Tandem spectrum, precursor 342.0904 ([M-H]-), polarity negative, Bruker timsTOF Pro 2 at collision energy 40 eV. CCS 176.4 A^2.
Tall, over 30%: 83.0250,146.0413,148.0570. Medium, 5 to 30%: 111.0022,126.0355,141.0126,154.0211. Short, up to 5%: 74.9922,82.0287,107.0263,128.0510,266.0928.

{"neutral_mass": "343.0966", "formula": "C15H16F3N3OS", "rdbe": "8", "groups": "amide, aniline nitrogen, benzene ring, thiazole, trifluoromethyl", "smiles": "CC(=O)Nc1nc(CNc2ccccc2CCC(F)(F)F)cs1"}
